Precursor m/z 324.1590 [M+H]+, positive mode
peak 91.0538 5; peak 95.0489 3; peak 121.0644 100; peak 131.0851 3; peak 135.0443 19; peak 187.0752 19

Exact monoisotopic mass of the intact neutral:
323.1521
Give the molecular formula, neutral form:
C20H21NO3
Interpreted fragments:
187.0752 C12H11O2+; 135.0443 C8H7O2+; 121.0644 C8H9O+
Which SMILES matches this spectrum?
COc1ccc(CNC(=O)c2oc3c(C)c(C)ccc3c2C)cc1
Which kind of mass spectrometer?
Orbitrap ID-X
CE:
NCE 60%
